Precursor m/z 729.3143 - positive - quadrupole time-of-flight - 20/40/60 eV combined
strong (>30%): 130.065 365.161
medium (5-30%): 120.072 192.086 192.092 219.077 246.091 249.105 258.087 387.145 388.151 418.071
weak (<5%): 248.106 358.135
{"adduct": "[2M+H]+", "formula": "C20H20N4O3", "smiles": "CC(=O)Nc1cc(NC(C)=O)cc(C(=O)NCc2cc3ccccc3[nH]2)c1"}
